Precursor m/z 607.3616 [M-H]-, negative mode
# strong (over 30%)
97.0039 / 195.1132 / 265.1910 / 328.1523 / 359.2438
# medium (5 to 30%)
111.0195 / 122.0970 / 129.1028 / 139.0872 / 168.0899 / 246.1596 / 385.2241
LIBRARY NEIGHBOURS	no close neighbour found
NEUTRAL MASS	608.3686
CANDIDATE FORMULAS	C33H48N6O5 (+0.4 ppm), C28H54ClF5N4S (+1.8 ppm), C32H51F2N4O3P (+3.6 ppm), C24H55F2N6O5PS (+4.7 ppm); 138 CHNOPSFCl formulas within 5 ppm
FORMULA	C33H48N6O5
RDBE	13
GROUPS	amide, primary amine, benzene ring, piperidine
SMILES	CCC(C)C(NC(=O)C(CC1CCCCC1)NC(=O)c1ccno1)C(=O)NCc1cccc(C(=O)N2CCC(CN)CC2)c1
INSTRUMENT	Orbitrap ID-X
COLLISION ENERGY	NCE 60
